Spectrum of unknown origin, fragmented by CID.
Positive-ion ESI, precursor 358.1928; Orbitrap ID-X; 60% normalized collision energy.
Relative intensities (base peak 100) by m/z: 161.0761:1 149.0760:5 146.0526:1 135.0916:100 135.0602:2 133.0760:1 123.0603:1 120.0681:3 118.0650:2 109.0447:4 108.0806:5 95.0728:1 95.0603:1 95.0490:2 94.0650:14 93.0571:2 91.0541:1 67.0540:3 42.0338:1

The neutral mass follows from [M+H]+ as 358.1928 - 1.0073 = 357.1855 Da.
Taking C20H24FN3O2 from the 24 candidates at 5 ppm (+0.8 ppm error, RDBE 10).
So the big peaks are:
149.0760 C10H10F+, loss of C10H15N3O2
135.0916 C8H11N2+, loss of C12H14FNO2
109.0447 C7H6F+, loss of C13H19N3O2; fluorobenzyl
108.0806 C7H10N+, loss of C13H15FN2O2
94.0650 C6H8N+, loss of C14H17FN2O2
Substructures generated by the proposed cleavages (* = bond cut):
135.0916 *C1CCCc2nn(C)cc21
Confirmed: Cn1cc2c(n1)CCCC2NC(=O)C1(c2cccc(F)c2)CCOCC1 (C20H24FN3O2).
